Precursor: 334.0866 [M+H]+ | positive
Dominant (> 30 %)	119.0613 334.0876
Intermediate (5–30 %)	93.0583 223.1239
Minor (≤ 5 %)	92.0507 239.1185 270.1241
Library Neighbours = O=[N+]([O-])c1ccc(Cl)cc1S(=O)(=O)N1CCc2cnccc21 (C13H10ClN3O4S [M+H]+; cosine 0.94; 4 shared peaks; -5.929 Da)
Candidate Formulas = C15H15N3O4S (+3.0 ppm), C10H22Cl2N3O3P (+5.2 ppm), C9H20ClN3O6S (+9.6 ppm); 78 CHNOPSFCl formulas within 10 ppm
Formula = C15H15N3O4S
Fragments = 119.0613 C7H7N2+, 93.0583 C6H7N+, 92.0507 C6H6N+
Groups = nitro; sulfonamide; benzene ring; pyridine
Name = 1-(3,6-dimethyl-2-nitrobenzenesulfonyl)-1H,2H,3H-pyrrolo[3,2-c]pyridine
Smiles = Cc1ccc(C)c(S(=O)(=O)N2CCc3cnccc32)c1[N+](=O)[O-]
Instrument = Bruker timsTOF Pro 2
Collision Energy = 20/40/60 eV combined
Ccs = 168.4
